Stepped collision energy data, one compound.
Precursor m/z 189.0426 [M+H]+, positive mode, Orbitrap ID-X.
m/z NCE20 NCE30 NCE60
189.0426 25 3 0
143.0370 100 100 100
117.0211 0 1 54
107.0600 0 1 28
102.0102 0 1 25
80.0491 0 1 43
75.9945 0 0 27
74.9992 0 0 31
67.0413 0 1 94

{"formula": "C7H9ClN2O2", "smiles": "Cc1nn(C(C)C(=O)O)cc1Cl"}
